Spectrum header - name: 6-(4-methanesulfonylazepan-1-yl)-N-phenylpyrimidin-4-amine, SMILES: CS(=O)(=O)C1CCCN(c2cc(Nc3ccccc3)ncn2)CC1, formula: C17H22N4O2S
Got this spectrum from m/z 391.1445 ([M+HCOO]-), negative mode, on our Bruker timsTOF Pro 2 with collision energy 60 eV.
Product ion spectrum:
{63.9644, 20};{65.0140, 6};{78.9870, 100};{117.0449, 13};{183.0667, 9};{185.0819, 6};{197.0833, 57};{221.0849, 4};{265.1419, 20};{265.1502, 9}
CCS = 192.4
